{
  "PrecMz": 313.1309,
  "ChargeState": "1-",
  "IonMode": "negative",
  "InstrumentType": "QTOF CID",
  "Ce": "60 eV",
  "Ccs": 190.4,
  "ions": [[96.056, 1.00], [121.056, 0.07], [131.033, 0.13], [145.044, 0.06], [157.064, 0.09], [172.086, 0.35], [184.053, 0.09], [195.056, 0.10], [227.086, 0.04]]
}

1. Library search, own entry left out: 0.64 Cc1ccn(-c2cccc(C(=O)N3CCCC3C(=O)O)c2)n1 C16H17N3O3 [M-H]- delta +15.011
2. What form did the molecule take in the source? [M-H]-
3. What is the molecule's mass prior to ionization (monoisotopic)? 314.1379
4. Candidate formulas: C16H18N4O3 (+0.9 ppm), C11H21F3N4OS (-2.0 ppm), C14H17F3N4O (+8.7 ppm), C12H14N10O (+9.5 ppm); 40 CHNOPSFCl formulas within 10 ppm
5. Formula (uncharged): C16H18N4O3
6. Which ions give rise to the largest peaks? 184.053 C10H6N3O-
7. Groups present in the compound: carboxylic acid, amide, benzene ring
8. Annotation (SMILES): Cc1nc(C)n(-c2ccc(C(=O)N(CC(=O)O)C3CC3)cc2)n1
